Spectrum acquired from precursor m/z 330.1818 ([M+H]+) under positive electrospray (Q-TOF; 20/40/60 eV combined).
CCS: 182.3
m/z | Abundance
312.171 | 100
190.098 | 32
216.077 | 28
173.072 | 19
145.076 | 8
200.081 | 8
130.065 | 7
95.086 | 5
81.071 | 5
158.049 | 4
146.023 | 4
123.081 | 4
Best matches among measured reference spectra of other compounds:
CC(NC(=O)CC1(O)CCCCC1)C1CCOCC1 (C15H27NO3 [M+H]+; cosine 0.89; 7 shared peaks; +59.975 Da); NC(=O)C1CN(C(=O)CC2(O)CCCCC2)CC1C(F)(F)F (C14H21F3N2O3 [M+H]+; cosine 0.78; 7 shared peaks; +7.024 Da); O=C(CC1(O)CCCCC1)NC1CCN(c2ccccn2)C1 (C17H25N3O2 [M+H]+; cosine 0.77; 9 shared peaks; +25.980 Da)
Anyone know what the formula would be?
C18H23N3O3
MS2 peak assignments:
312.171 C18H22N3O2+, 216.077 C11H10N3O2+, 200.081 C11H10N3O+, 190.098 C10H12N3O+, 173.072 C10H9N2O+, 145.076 C9H9N2+, 130.065 C9H8N+, 95.086 C7H11+
Structure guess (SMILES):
Cc1c[nH]c(=O)n1-c1cccc(NC(=O)CC2(O)CCCCC2)c1
